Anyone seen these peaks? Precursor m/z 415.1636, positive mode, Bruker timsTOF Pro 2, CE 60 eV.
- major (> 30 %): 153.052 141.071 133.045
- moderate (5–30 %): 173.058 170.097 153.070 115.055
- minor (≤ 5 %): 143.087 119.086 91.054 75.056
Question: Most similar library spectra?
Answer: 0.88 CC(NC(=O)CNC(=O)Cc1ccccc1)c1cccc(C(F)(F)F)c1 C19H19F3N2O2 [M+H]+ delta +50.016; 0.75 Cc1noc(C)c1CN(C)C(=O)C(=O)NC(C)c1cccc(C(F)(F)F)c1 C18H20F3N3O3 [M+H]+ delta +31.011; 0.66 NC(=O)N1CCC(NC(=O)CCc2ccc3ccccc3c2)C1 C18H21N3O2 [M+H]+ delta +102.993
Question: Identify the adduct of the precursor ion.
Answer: [M+H]+
Question: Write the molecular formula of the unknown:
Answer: C23H21F3N2O2
Question: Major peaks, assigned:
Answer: 173.058 C9H8F3+, 170.097 C12H12N+, 153.070 C12H9+
Question: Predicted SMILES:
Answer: CC(NC(=O)CNC(=O)Cc1cccc2ccccc12)c1cccc(C(F)(F)F)c1
